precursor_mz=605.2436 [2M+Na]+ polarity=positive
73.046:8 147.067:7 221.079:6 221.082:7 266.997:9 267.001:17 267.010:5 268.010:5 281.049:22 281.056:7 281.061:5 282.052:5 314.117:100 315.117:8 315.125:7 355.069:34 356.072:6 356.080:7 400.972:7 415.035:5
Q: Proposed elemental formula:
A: C16H18FNO3
Q: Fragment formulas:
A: 314.117 C16H18FNNaO3+; 73.046 C4H6F+
Q: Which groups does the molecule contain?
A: amide, alcohol, benzene ring, pyrrolidine, furan
Q: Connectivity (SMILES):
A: CCc1ccc2occ(C(=O)N3CC(F)CC3CO)c2c1
Q: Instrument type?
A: Bruker timsTOF Pro 2
Q: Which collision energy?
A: 40 eV
Q: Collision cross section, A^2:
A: 229.9
